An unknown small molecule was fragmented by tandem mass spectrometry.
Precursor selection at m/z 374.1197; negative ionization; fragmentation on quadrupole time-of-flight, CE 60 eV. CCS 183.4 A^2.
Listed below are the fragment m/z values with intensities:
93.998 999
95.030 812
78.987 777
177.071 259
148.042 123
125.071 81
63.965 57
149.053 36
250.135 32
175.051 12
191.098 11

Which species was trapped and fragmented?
[M+HCOO]-
What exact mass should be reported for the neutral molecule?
329.1209
What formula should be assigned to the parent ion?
C15H21FN3O5S-
Fragment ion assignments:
95.030 C6H4F-; 93.998 CH4NO2S-; 78.987 CH3O2S-
Peak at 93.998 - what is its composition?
CH4NO2S-
Loss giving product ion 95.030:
C9H17N3O5S
Anyone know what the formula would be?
C14H20FN3O3S
Sum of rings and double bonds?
6
Notes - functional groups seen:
sulfonamide, urea, benzene ring, pyrrolidine, aryl fluoride
Structural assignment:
CS(=O)(=O)N1CCC(CNC(=O)NCc2ccc(F)cc2)C1
